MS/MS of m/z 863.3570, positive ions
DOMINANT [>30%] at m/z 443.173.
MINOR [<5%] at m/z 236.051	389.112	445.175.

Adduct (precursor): [2M+Na]+
Top-ranked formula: C20H28N4O4S
Which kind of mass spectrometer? Bruker timsTOF Pro 2
Energy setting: 60 eV
CCS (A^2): 282.9
